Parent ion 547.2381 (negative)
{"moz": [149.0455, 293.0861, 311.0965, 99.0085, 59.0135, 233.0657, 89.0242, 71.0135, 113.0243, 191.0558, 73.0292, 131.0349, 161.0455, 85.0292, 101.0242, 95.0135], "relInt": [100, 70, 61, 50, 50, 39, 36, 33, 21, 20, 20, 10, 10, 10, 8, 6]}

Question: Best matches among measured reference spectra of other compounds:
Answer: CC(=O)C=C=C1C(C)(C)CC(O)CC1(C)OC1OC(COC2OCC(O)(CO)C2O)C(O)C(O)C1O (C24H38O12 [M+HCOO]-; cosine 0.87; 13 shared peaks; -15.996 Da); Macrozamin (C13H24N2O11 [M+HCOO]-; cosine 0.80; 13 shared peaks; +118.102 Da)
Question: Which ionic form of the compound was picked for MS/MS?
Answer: [M+HCOO]-
Question: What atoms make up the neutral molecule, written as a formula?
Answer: C24H38O11
Question: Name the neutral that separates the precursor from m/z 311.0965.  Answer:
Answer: C14H20O3
Question: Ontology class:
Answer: Fatty Acyls / Fatty acyl glycosides
Question: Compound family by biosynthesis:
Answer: Terpenoids > Apocarotenoids
Question: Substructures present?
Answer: ketone, alcohol, glycoside
Question: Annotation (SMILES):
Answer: CC1=CC(=O)CC(C)(C)C1C=CC(C)OC1OC(CO)C(O)C(O)C1OC1OCC(O)(CO)C1O
Question: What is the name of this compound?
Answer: Salvionoside B
Question: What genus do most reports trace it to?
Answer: Trifolium
Question: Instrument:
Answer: Orbitrap ID-X
Question: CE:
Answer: stepped or merged NCE 15/20/60
